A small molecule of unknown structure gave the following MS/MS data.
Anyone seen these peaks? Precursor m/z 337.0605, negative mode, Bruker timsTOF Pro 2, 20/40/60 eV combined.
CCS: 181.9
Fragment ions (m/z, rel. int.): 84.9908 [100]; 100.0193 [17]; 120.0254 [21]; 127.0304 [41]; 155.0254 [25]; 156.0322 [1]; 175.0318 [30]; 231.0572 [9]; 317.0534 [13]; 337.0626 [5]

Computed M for [M-H]-: 337.0605 + 1.0073 = 338.0678
Accurate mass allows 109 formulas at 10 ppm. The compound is C16H10F4N2O2 (-0.2 ppm, 11 rings plus double bonds).
Explaining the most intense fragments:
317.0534 C16H8F3N2O2-, loss of hydrogen fluoride (FH)
175.0318 C9H4FN2O-, loss of C7H5F3O
155.0254 C9H3N2O-, loss of C7H6F4O
127.0304 C8H3N2-, loss of C8H6F4O2
120.0254 C7H3FN-, loss of C9H6F3NO2
100.0193 C7H2N-, loss of C9H7F4NO2
84.9908 CF3O-, loss of C15H9FN2O
Putative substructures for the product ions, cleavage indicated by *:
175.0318 *C(=O)NCc1ccc(C#N)cc1F
155.0254 *C(=O)NCc1ccc(C#N)cc1*
127.0304 *NCc1ccc(C#N)cc1*
120.0254 *c1ccc(C#N)cc1F
Match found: C16H10F4N2O2 / N#Cc1ccc(CNC(=O)c2ccccc2OC(F)(F)F)c(F)c1
